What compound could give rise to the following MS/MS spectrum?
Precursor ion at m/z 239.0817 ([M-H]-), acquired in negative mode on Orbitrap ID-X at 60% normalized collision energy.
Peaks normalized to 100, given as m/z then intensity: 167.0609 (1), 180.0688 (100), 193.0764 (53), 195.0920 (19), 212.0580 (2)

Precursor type [M-H]-; M(neutral) = 239.0817 + 1.0073 = 240.0890 Da.
Mass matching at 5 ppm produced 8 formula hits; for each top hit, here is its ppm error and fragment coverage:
C9H13ClN6 -0.2 ppm, 1%
C6H16N4O4S -1.0 ppm, 100%
C11H16ClF3 -1.2 ppm, 1%
C7H9FN8O +2.7 ppm, 57%
C14H12N2O2 -3.8 ppm, 100%
Parsimony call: C14H12N2O2 (-3.8 ppm, RDBE 10) beats C6H16N4O4S, which covers the fragments equally but needs more heteroatom kinds.
Identify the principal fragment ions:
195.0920 C13H11N2-, loss of carbon dioxide (CO2)
193.0764 C13H9N2-, loss of formic acid (or H2O + CO) (CH2O2)
180.0688 C12H8N2-, loss of C2H3O2
Interpreted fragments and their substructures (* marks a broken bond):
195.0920 *CCc1nccc2c1[nH]c1ccccc12
193.0764 *CCc1nccc2c1[nH]c1ccccc12
180.0688 *Cc1nccc2c1[nH]c1ccccc12
What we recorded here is 3-(9H-pyrido(3,4-b)indol-1-yl)propanoic acid, with formula C14H12N2O2 and SMILES O=C(O)CCc1nccc2c1[nH]c1ccccc12.
What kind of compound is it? Harmala alkaloids
